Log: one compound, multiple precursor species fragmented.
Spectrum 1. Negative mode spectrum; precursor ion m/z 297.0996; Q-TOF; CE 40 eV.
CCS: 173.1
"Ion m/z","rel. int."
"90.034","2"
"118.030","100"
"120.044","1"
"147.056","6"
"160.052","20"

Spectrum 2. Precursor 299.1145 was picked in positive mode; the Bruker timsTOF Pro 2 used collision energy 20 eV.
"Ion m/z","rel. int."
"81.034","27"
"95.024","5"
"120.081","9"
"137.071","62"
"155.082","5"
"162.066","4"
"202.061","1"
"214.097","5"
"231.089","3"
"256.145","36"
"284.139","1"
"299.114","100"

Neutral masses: 298.1069 from 297.0996 as [M-H]-; 298.1072 from 299.1145 as [M+H]+.
formula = C15H14N4O3
fragments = from the [M-H]- precursor, 160.052 C8H6N3O-; 118.030 C7H4NO-
smiles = O=C(COc1ccccc1-c1nnc[nH]1)NCc1ccco1
